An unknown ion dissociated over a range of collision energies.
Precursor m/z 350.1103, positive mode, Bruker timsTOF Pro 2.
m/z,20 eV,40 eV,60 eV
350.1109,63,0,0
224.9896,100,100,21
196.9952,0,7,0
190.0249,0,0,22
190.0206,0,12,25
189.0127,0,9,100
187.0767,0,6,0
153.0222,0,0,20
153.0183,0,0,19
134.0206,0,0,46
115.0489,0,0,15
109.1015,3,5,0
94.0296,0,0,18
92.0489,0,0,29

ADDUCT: [M+H-H2O]+
FORMULA: C17H22ClN3O2S
SMILES: Cn1cc(C(=O)NCC2(O)CCCCCC2)c(-c2ccc(Cl)s2)n1
